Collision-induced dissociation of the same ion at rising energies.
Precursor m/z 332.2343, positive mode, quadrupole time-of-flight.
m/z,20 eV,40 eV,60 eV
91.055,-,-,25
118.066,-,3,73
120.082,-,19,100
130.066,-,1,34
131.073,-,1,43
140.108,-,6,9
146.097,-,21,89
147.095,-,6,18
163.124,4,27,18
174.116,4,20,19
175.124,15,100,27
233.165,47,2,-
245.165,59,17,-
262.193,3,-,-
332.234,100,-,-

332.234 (C19H30N3O2+) rules the low-energy spectrum, and 120.082 (C8H10N+) rules the high-energy one.
ADDUCT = [M+H]+
FRAGMENTS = 245.165 C15H21N2O+; 233.165 C14H21N2O+; 175.124 C11H15N2+; 174.116 C11H14N2+; 163.124 C10H15N2+; 146.097 C10H12N+; 131.073 C9H9N+; 130.066 C9H8N+
FORMULA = C19H29N3O2
SMILES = CC(C)C(=O)NCc1ccccc1N1CCN(C(=O)C(C)C)CC1
